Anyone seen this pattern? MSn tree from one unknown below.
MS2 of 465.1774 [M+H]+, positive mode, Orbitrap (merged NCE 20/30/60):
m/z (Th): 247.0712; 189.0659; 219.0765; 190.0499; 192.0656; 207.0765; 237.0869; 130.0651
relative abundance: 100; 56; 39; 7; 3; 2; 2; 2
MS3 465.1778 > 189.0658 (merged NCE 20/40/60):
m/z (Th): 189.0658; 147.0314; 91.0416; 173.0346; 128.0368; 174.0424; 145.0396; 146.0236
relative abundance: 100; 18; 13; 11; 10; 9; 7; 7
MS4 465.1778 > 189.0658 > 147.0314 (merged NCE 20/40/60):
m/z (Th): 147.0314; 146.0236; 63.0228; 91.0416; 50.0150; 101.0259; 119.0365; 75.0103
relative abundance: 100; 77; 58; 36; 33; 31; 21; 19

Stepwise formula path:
C24H25N4O6+ -(C14H16N2O4)-> C10H9N2O2+ -(C2H4N)-> C8H5NO2+
Formula: C24H24N4O6
Smiles: O=C(Cn1cnc2cc(OC)c(OC)cc2c1=O)NC(Cc1c[nH]c2ccccc12)C(=O)OC
